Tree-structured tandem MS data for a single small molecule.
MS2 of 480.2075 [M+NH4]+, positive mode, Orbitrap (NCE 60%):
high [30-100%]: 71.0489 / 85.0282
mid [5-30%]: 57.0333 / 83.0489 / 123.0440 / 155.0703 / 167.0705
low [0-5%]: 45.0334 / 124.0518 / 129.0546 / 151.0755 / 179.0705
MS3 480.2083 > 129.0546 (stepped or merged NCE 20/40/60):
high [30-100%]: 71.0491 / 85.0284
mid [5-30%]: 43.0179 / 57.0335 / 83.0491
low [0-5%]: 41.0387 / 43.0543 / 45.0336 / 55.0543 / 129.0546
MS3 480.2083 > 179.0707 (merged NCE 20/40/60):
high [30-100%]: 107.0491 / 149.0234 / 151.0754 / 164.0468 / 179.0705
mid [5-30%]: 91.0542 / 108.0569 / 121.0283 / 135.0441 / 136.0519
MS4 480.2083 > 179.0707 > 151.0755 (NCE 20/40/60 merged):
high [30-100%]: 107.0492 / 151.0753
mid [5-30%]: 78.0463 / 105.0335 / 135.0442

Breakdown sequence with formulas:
C20H34NO12+ -(C14H25NO9)-> C6H9O3+
C20H34NO12+ -(C10H23NO9)-> C10H11O3+ -(CO)-> C9H11O2+
- Best-fit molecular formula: C20H30O12
- Output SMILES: COc1ccc(OC2OC(COC3OC(C)C(O)C(O)C3O)C(O)C(O)C2O)cc1OC
